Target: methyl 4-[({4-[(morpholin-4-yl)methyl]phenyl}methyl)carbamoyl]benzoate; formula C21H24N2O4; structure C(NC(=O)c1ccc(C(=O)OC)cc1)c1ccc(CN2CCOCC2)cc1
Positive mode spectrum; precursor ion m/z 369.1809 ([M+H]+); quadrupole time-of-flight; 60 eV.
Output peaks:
75.023 [0.11] C6H3+ / 77.039 [0.10] C6H5+ / 103.018 [0.48] C7H3O+ / 107.049 [0.05] C7H7O+ / 119.014 [0.07] C7H3O2+ / 120.021 [0.17] C7H4O2+
135.044 [0.87] C8H7O2+ / 163.040 [1.00] C9H7O3+
Ion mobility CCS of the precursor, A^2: 191.9
